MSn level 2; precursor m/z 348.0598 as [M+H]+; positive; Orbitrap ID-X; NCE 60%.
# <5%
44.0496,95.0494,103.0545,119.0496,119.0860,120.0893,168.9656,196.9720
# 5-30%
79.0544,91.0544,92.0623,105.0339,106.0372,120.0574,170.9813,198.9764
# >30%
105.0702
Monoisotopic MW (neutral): 347.0521. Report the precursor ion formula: C17H19BrNO2+. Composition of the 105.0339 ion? C7H5O+. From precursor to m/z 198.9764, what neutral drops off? C9H11NO. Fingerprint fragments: 91.0544 = benzyl/tropylium. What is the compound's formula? C17H18BrNO2. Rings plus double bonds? 9. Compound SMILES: Cc1ccc(OCC(=O)NC(C)c2ccccc2)c(Br)c1.
